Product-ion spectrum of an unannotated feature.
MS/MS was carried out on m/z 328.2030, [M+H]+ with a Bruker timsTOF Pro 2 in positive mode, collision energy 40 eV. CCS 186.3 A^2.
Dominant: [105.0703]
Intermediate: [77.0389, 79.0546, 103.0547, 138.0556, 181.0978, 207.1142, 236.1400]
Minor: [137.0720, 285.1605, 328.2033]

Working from [M+H]+: M = 328.2030 - 1.0073 = 327.1957 Da.
The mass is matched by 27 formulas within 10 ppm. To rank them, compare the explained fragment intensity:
C19H25N3O2 +3.2 ppm, 97%
C16H26FN3O3 -0.3 ppm, 95%
C16H29N3O2S -7.1 ppm, 95%
C12H25N9S +1.1 ppm, 79%
Fragment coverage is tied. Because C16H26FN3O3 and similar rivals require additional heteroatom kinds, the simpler C19H25N3O2 is chosen (+3.2 ppm; RDBE 9).
The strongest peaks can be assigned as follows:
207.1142 C11H15N2O2+, loss of C8H11N
181.0978 C9H13N2O2+, loss of C10H13N
138.0556 C7H8NO2+, loss of C12H18N2
105.0703 C8H9+, loss of C11H17N3O2
103.0547 C8H7+, loss of C11H19N3O2
79.0546 C6H7+, loss of C13H19N3O2
77.0389 C6H5+, loss of C13H21N3O2; phenyl
All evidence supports C19H25N3O2 with the connectivity CC(C)c1cc(C(=O)N2CCN(CCc3ccccc3)CC2)no1.
